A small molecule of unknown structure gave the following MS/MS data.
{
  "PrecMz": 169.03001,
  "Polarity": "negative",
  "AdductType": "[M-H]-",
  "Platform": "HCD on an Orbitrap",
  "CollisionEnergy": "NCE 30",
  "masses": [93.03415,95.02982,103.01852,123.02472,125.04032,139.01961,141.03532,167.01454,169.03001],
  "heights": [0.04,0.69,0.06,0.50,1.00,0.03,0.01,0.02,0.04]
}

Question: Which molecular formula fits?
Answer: C8H7FO3
Question: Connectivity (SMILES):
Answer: O=C(O)C(O)c1ccc(F)cc1
Question: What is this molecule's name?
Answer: 4-Fluoromandelic acid
